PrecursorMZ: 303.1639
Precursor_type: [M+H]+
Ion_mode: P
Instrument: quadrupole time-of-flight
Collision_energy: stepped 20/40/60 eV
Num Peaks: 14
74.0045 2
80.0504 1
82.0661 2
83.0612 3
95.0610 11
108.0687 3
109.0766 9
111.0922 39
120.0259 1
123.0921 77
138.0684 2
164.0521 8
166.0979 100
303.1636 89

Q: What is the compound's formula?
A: C13H20F2N4O2
Q: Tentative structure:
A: CCc1nn(C)cc1CNC(=O)N1CCOC(C(F)F)C1
